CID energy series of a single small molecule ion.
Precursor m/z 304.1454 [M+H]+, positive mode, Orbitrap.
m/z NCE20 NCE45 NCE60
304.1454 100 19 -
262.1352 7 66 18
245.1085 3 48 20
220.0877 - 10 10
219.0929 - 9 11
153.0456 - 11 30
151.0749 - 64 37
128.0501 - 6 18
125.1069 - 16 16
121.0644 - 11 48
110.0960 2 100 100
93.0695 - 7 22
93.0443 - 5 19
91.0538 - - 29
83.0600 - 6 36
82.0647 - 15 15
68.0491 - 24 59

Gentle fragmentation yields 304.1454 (C16H19FN3O2+) as the main ion, while stronger fragmentation makes 110.0960 (C7H12N+) the main ion.
Question: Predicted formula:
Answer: C16H18FN3O2
Question: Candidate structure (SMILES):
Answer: CC(=O)N1CC2CC(C)N(c3nc4ccc(F)cc4o3)C2C1
